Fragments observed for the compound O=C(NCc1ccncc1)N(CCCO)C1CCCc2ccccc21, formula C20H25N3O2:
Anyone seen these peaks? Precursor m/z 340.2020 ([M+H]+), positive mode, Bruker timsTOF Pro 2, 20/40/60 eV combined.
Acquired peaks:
#mz	RelativeIntensity %	assignment
135.0558	100	C7H7N2O+
210.1246	93	C10H16N3O2+
131.0860	88	C10H11+
108.0685	32	C6H8N2+
340.2025	27	C20H26N3O2+
91.0544	27	C7H7+
107.0605	26	C6H7N2+
93.0575	22	C6H7N+
134.0479	18	C7H6N2O+
209.1168	17	C10H15N3O2+
76.0759	11	C3H10NO+
79.0417	10	C5H5N+
80.0492	8	C5H6N+
129.0702	6	C10H9+
206.1549	6	C13H20NO+
116.0623	6	C9H8+
106.0529	5	C6H6N2+
123.0921	4	C7H11N2+
115.0545	3	C9H7+
Collision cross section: 184.6
